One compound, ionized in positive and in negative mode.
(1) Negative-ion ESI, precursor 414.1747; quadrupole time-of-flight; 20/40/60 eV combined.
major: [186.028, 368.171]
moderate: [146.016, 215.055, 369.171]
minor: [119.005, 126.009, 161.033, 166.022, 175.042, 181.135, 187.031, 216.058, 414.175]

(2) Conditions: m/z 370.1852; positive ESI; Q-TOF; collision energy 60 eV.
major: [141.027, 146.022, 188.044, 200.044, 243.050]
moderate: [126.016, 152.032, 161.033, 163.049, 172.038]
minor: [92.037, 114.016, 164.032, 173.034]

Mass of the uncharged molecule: 369.1765 from 414.1747 as [M+HCOO]-; 369.1779 from 370.1852 as [M+H]+.
Which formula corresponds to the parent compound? C17H22F3N5O. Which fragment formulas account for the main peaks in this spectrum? from the [M+HCOO]- precursor, 368.171 C17H21F3N5O-; 215.055 C8H6F3N4-; 186.028 C7H3F3N3-; 181.135 C10H17N2O-; 146.016 C7HFN3-. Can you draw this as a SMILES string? CCCC1(CNC(=O)NCc2nnc3ccc(C(F)(F)F)cn23)CCC1.
